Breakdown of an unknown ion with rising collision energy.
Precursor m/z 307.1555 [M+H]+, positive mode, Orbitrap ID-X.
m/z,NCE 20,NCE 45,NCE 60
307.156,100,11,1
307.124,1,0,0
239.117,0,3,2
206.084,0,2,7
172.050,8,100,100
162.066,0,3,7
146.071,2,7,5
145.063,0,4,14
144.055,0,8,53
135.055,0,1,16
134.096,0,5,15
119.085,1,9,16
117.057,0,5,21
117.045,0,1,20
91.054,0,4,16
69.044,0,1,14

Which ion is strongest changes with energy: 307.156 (C18H19N4O+) at the low end, 172.050 (C9H6N3O+) at the high end.
fragments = 172.050 C9H6N3O+, 145.063 C8H7N3+, 144.055 C8H6N3+, 134.096 C9H12N+, 119.085 C9H11+, 117.057 C8H7N+, 69.044 C3H5N2+
formula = C18H18N4O
smiles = Cc1cc(C)c(NC(=O)c2ccc(-n3cccn3)nc2)c(C)c1
